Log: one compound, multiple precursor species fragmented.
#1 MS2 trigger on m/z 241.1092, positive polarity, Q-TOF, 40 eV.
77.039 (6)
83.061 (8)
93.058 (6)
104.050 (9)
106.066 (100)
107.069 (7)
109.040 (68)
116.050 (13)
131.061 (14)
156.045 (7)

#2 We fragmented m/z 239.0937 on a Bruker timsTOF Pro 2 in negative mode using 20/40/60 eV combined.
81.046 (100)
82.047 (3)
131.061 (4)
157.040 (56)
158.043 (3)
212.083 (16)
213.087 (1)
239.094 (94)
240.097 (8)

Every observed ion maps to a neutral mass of 240.1019 from 241.1092 as [M+H]+, 240.1010 from 239.0937 as [M-H]-.
Question: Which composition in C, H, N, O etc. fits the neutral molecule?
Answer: C13H12N4O
Question: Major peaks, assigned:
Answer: from the [M-H]- precursor, 212.083 C12H10N3O-, 157.040 C9H5N2O-, 131.061 C8H7N2-, 81.046 C4H5N2-
Question: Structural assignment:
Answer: Cc1[nH]ncc1C(=O)Nc1ccc(CC#N)cc1
